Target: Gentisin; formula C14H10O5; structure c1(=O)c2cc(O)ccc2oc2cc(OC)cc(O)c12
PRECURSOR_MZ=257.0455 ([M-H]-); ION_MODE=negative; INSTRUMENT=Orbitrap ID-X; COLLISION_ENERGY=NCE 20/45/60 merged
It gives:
mz | Abundance | annotation
----- | ----- | -----
59.0132 | 0.031 | 
71.0132 | 0.028 | 
158.0364 | 0.090 | 
170.0367 | 0.024 | 
172.0156 | 0.072 | 
186.0314 | 0.092 | 
214.0263 | 0.264 | C12H6O4-
242.0218 | 0.948 | C13H6O5-
257.0455 | 1.000 | C14H9O5-
